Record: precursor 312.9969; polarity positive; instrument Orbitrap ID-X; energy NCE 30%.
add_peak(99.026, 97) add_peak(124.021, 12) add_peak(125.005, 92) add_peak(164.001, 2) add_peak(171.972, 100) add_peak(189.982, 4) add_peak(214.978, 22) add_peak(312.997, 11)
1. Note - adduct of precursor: [M+H]+
2. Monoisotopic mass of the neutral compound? 311.9891
3. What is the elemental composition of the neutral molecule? C13H10Cl2N2OS
4. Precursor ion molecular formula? C13H11Cl2N2OS+
5. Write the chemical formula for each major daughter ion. 214.978 C8H5Cl2N2O+; 171.972 C7H4Cl2N+; 125.005 C6H5OS+; 124.021 C6H6NS+; 99.026 C5H7S+
6. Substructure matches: amide, benzene ring, thiophene, aryl chloride
7. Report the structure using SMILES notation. Cc1ccsc1C(=O)NN=Cc1c(Cl)cccc1Cl
